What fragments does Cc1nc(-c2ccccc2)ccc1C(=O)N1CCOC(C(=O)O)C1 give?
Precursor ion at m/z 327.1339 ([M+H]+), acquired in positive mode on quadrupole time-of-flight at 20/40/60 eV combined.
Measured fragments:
High: 168.081 196.076 327.135
Mid: 115.055 141.070 167.074 198.091 299.139
Low: 104.050 153.060 170.096 190.099 195.092
